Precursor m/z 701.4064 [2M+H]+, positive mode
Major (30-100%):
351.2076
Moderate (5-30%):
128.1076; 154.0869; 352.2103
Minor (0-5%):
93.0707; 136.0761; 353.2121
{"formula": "C22H26N2O2", "precursor_ion": "C44H53N4O4+", "smiles": "C1CC2CC(O)CC1N2C(=O)NCCc1cccc(-c2ccccc2)c1", "instrument": "Bruker timsTOF Pro 2", "collision_energy": "40 eV", "ccs": "264.4"}
